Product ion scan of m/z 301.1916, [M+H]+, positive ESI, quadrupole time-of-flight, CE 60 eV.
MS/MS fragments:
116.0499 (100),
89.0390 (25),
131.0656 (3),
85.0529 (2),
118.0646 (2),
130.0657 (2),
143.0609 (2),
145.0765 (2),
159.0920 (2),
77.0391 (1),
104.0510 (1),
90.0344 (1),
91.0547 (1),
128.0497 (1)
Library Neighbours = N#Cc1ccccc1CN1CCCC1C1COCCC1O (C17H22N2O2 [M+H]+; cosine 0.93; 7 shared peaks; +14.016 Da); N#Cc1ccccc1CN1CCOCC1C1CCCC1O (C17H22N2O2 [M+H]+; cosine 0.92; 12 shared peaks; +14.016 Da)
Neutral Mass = 300.1838
Candidate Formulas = C10H26ClFN6O (+0.9 ppm), C18H24N2O2 (+1.8 ppm), C15H28ClF3 (+3.9 ppm), C17H29ClO2 (-4.3 ppm), C13H24F4N2O (+6.2 ppm); 17 CHNOPSFCl formulas within 10 ppm
Formula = C18H24N2O2
Precursor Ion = C18H25N2O2+
Fragments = 116.0499 C8H6N+, 89.0390 C7H5+
Groups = methoxy; tertiary amine; nitrile; benzene ring; morpholine
Smiles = COC1CCCC1C1COCCN1Cc1ccccc1C#N
Name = 2-{[3-(2-methoxycyclopentyl)morpholin-4-yl]methyl}benzonitrile
